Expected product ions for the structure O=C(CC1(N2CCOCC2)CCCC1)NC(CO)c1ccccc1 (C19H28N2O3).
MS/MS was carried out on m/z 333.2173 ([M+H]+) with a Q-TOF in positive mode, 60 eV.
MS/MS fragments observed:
67.0554 3
77.0397 8
79.0551 4
81.0707 5
84.0818 4
88.0766 7
103.0549 35
110.0972 6
120.0817 3
121.0656 2
126.0924 4
154.1233 100
CCS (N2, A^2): 182.0
